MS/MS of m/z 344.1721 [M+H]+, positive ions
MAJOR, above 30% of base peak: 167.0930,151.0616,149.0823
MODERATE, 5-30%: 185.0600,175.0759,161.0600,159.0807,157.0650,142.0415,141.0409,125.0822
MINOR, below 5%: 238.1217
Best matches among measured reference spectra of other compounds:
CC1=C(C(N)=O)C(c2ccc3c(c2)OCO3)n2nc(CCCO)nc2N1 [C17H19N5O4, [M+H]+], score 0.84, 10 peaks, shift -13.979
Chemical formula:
C17H21N5O3
Which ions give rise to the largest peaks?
185.0600 C12H9O2+; 159.0807 C11H11O+; 157.0650 C11H9O+; 151.0616 C6H7N4O+; 149.0823 C7H9N4+
Single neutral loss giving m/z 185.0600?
C5H13N5O
Propose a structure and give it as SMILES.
COc1ccc(C2C(C(N)=O)=C(C)Nc3nc(CCCO)nn32)cc1
Instrument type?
Orbitrap ID-X
CE:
NCE 60
